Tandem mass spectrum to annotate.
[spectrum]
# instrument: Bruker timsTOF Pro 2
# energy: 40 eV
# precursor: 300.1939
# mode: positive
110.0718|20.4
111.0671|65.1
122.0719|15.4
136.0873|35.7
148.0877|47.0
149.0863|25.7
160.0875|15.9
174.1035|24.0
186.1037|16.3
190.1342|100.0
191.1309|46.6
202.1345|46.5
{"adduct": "[M+H]+", "formula": "C15H21N7", "name": "3-cyclopropyl-5-[(3R,4R)-4-cyclopropyl-1-(1-methyl-1H-1,2,4-triazol-5-yl)pyrrolidin-3-yl]-1H-1,2,4-triazole", "smiles": "C1(C2CN(c3ncnn3C)CC2c2nc(C3CC3)n[nH]2)CC1"}
